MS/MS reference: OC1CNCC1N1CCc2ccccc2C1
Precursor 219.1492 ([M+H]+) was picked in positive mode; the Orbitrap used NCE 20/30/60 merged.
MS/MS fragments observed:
mass=58.0650, height=97 "C3H8N+"; mass=68.0493, height=231 "C4H6N+"; mass=86.0599, height=85 "C4H8NO+"; mass=105.0697, height=88 "C8H9+"; mass=115.0865, height=69 "C5H11N2O+"; mass=117.0698, height=79 "C9H9+"; mass=132.0808, height=192 "C9H10N+"; mass=134.0964, height=373 "C9H12N+"; mass=146.0964, height=190 "C10H12N+"; mass=175.1232, height=308 "C11H15N2+"; mass=219.1496, height=1000 "C13H19N2O+"
